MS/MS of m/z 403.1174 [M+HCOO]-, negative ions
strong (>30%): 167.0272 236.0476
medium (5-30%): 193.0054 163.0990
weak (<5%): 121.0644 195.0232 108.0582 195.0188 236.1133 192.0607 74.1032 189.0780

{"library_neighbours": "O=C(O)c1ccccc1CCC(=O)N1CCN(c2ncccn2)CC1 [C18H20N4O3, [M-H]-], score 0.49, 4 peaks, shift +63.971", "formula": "C18H19ClN4O2", "fragments": "236.0476 C12H11ClNO2-, 193.0054 C10H6ClO2-, 167.0272 C9H8ClO-, 163.0990 C8H11N4-, 121.0644 C8H9O-", "smiles": "O=C(C1CCOc2ccc(Cl)cc21)N1CCn2c(nnc2C2CC2)C1", "instrument": "Bruker timsTOF Pro 2", "collision_energy": "40 eV", "ccs": "198.9"}
